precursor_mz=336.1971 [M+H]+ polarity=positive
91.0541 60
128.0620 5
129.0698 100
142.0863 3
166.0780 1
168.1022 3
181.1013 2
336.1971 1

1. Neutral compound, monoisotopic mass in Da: 335.1885
2. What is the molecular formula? C22H25NO2
3. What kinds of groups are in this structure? carboxylic acid, tertiary amine, benzene ring, piperidine
4. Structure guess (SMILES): O=C(O)C1CCCN(CCC=C(c2ccccc2)c2ccccc2)C1
5. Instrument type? Orbitrap ID-X
6. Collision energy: NCE 45%
